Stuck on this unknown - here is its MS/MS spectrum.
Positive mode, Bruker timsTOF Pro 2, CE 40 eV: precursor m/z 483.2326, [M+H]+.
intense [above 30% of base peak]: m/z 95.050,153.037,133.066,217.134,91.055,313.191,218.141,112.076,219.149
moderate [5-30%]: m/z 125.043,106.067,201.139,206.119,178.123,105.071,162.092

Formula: C27H34N2O4S
Smiles: Cc1ccc(C)c(S(=O)(=O)C2(C(=O)N3CCC(C(=O)NCc4ccccc4)CC3)CCCC2)c1
